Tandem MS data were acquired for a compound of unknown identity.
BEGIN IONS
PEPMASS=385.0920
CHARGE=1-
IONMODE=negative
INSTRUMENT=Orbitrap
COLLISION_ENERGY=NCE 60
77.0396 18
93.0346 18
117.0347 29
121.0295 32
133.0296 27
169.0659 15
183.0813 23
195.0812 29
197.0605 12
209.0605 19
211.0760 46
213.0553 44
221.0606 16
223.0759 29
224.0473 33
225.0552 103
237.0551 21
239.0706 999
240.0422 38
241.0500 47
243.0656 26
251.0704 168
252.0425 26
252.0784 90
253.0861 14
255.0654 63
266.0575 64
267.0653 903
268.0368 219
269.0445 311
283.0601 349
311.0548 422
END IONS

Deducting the [M-H]- adduct from the precursor gives 385.0920 + 1.0073 = 386.0993 Da.
89 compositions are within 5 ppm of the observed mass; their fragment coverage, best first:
C14H19N4O7P +0.4 ppm, 100%
C14H19FN6O2S2 -0.6 ppm, 100%
C13H15FN6O7 +1.7 ppm, 100%
C20H18O8 -2.3 ppm, 100%
Tied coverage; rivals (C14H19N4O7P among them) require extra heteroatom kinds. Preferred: C20H18O8, -2.3 ppm, RDBE 12.
Here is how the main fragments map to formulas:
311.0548 C17H11O6-, loss of C3H6O2 (methyl acetate or propionic acid)
283.0601 C16H11O5-, loss of C4H6O3
269.0445 C15H9O5-, loss of C5H8O3
267.0653 C16H11O4-, loss of C4H6O4
239.0706 C15H11O3-, loss of C5H6O5
Each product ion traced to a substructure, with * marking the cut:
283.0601 *C(=O)C=C(*)c1cc(O)c(-c2ccc(O)cc2)c(O)c1OC
Superclass/class: Biphenyls and derivatives
Result: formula C20H18O8, SMILES COc1c(C2=CC(=O)CC(OC)C(=O)O2)cc(O)c(-c2ccc(O)cc2)c1O
